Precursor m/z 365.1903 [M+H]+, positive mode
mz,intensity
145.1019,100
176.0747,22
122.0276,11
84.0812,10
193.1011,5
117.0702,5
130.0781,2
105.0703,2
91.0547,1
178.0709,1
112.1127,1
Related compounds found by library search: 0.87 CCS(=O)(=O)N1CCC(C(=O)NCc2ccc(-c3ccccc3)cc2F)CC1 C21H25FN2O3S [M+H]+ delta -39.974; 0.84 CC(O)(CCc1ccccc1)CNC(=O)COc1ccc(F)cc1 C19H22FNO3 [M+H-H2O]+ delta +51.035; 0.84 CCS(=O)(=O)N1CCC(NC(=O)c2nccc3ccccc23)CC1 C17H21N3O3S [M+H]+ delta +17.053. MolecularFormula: C19H28N2O3S. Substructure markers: 84.0812 = tetrahydropyridinium (piperidine type). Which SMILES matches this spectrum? CCS(=O)(=O)N1CCC(NC(=O)Cc2ccc3c(c2)CCCC3)CC1. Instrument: Bruker timsTOF Pro 2. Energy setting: 40 eV. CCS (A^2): 190.5.
